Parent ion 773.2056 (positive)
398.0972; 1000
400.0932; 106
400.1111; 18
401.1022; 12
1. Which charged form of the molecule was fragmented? [2M+Na]+
2. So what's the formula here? C18H21N3O2S2
3. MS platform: Bruker timsTOF Pro 2
4. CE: 20/40/60 eV combined
5. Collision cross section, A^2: 274.6
